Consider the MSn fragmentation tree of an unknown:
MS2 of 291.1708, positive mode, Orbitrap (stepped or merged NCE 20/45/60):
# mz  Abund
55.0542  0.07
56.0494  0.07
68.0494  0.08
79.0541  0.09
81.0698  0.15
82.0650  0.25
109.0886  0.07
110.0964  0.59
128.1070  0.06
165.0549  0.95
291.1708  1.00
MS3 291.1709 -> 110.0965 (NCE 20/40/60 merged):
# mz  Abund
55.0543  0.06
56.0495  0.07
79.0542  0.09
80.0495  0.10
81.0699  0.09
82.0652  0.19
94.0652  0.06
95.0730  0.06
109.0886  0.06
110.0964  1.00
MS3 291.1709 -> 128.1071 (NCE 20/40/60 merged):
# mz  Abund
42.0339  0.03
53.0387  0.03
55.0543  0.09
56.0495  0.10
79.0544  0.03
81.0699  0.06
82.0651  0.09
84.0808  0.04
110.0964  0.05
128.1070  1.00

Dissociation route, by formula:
C16H23N2O3+ -(C9H11NO3)-> C7H12N+
Q: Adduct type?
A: [M+H]+
Q: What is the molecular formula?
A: C16H22N2O3
Q: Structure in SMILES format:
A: COc1ccc(OC)c(C(=O)NC2CN3CCC2CC3)c1
